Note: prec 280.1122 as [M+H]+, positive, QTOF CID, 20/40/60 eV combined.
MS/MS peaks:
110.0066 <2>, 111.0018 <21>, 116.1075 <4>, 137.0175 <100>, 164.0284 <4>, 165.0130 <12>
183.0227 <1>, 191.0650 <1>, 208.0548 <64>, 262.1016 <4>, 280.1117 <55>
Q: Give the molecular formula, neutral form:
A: C13H17N3O2S
Q: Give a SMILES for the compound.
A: CC1(C)COCCN1C(=O)Cc1cn2ccsc2n1
Q: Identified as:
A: 1-(3,3-dimethylmorpholin-4-yl)-2-{imidazo[2,1-b][1,3]thiazol-6-yl}ethan-1-one
